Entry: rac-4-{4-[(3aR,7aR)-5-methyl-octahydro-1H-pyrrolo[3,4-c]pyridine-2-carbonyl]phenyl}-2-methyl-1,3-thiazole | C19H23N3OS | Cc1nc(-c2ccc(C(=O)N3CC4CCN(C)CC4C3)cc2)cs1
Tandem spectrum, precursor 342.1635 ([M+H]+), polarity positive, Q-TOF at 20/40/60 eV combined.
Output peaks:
mz,intensity,formula
89.0387,93,C7H5+
133.0112,106,
139.1234,42,C8H15N2+
159.0141,31,C9H5NS+
163.0398,41,
173.0299,29,C10H7NS+
174.0376,609,C10H8NS+
176.0351,39,
202.0325,999,C11H8NOS+
204.0312,71,
342.1640,658,C19H24N3OS+
